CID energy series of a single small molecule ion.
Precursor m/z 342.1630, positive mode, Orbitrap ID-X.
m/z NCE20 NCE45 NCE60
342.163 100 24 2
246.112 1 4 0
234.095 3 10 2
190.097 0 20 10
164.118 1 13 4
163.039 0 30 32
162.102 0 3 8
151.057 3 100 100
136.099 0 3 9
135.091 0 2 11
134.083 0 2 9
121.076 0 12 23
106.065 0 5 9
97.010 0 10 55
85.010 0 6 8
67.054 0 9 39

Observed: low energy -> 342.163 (C19H24N3OS+) base peak; high energy -> 151.057 (C9H11S+) base peak.
1. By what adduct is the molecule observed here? [M+H]+
2. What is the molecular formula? C19H23N3OS
3. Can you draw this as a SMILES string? C1CCCC1(C(=O)N1CCn2nc3c(c2C1)CCC3)c1cccs1
